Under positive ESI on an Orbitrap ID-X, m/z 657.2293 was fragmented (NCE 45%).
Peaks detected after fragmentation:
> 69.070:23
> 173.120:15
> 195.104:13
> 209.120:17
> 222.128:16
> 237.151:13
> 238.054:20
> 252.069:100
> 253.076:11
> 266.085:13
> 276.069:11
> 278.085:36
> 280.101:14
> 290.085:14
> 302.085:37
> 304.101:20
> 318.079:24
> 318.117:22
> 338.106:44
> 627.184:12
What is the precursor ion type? [M]+. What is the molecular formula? C33H41N2O8S2+. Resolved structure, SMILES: OC(=O)CCCCC[N+]1=C(C=CC=CC=C2N(CC)c3ccc(S(=O)(=O)O)cc3C2(C)C)C(C)(C)c2cc(S(=O)(=O)O)ccc21.
